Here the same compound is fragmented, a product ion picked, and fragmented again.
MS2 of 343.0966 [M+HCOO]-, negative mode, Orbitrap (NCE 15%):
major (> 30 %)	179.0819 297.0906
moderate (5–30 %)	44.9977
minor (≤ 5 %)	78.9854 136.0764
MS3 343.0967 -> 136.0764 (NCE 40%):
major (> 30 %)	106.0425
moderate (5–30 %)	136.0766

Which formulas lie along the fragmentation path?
C14H19N2O6S- -(C6H9NO5S)-> C8H10NO-
Which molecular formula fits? C13H18N2O4S
Deduced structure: C(=O)(NCCc1ccc(O)cc1)NC1CCS(=O)(=O)C1
